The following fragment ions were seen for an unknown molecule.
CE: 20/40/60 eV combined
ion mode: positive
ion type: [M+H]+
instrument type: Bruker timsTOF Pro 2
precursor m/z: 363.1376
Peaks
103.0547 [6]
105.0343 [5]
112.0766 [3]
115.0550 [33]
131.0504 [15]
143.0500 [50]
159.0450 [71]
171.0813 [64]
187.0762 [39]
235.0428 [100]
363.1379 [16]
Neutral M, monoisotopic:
362.1300
Neutral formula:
C18H22N2O4S
Report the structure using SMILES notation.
S(=O)(=O)(NC1CCN(C)C(=O)C1)c1ccc(OCC)c2ccccc12
